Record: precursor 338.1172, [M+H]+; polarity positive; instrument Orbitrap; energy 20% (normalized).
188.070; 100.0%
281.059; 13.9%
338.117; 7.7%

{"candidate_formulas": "C15H19N3O4S (+0.9 ppm), C14H17FN5O2P (-1.4 ppm), C12H17F6NO3 (-4.0 ppm), C16H20FN3S2 (+4.9 ppm); 38 CHNOPSFCl formulas within 5 ppm", "formula": "C15H19N3O4S", "fragments": "281.059 C12H13N2O4S+, 188.070 C11H10NO2+", "smiles": "C1CC1NC(=O)c1ccc(C(=O)N2CCC(S(N)(=O)=O)C2)cc1"}
